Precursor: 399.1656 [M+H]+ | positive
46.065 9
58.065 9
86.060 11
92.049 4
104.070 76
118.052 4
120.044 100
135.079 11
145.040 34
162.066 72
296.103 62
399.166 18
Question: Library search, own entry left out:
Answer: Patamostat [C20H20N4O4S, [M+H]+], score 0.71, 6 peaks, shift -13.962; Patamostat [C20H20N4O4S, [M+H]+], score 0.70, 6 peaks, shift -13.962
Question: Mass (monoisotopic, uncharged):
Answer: 398.1590
Question: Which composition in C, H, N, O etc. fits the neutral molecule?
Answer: C20H22N4O5
Question: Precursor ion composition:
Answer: C20H23N4O5+
Question: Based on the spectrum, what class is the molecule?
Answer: Phenylpropanoids and polyketides / Depsides and depsidones
Question: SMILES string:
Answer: CN(C)C(=O)COC(=O)Cc1ccc(OC(=O)c2ccc(N=C(N)N)cc2)cc1
Question: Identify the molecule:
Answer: Camostat Mesilate
Question: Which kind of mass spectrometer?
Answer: Orbitrap ID-X
Question: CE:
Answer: merged NCE 20/30/60
